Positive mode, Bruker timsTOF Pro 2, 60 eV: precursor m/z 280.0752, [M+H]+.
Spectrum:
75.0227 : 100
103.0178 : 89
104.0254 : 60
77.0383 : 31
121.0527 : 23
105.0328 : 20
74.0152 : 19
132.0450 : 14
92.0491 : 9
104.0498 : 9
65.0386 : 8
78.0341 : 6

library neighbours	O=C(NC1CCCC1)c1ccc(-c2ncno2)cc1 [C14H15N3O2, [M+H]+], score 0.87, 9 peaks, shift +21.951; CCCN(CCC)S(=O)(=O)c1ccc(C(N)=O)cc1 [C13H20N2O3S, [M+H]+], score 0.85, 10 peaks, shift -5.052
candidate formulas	C12H13N3O3S (+0.6 ppm), C7H16F2NO6P (-1.5 ppm), C12H11ClFN5 (-2.8 ppm), C6H15F2N3O5S (-7.6 ppm); 41 CHNOPSFCl formulas within 10 ppm
formula	C12H13N3O3S
precursor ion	C12H14N3O3S+
diagnostic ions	105.0328 = benzoyl; 77.0383 = phenyl
smiles	CC1(C#N)CN(S(=O)(=O)c2ccc(C(N)=O)cc2)C1
name	4-[(3-cyano-3-methylazetidin-1-yl)sulfonyl]benzamide
